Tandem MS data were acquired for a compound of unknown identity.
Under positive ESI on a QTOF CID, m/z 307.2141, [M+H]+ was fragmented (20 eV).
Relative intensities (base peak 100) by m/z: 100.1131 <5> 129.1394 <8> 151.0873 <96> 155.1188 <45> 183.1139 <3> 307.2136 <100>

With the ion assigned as [M+H]+, the free molecule has mass 307.2141 - 1.0073 = 306.2068.
12 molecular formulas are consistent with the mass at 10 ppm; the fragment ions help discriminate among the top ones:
C13H27FN4O3 +0.3 ppm, 37%
C16H26N4O2 +4.1 ppm, 100%
C11H27ClN8 +6.9 ppm, 70%
Annotation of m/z 155.1188 as C8H15N2O+ requires C16H26N4O2; C11H27ClN8 cannot supply it.
Fragment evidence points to C16H26N4O2; deviation +4.1 ppm, 6 rings plus double bonds.
Peak-by-peak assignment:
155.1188 C8H15N2O+, loss of C8H12N2O
151.0873 C8H11N2O+, loss of C8H16N2O
129.1394 C7H17N2+, loss of C9H10N2O2
100.1131 C6H14N+, loss of C10H13N3O2
Confirmed: Cc1n[nH]c(C(C)C)c1C(=O)N1CCN(CC(C)C)C(=O)C1 (C16H26N4O2).
